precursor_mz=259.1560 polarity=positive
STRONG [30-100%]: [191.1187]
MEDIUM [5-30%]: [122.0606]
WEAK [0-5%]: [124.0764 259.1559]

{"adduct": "[M+H]+", "candidate_formulas": "C14H18N4O (+2.6 ppm), C14H26S2 (+4.4 ppm), C7H15FN10 (+8.5 ppm); 10 CHNOPSFCl formulas within 10 ppm", "formula": "C14H18N4O", "smiles": "COc1cncc(CN2CCCC2c2ncc[nH]2)c1", "instrument": "Bruker timsTOF Pro 2", "collision_energy": "20 eV", "ccs": "159.0"}
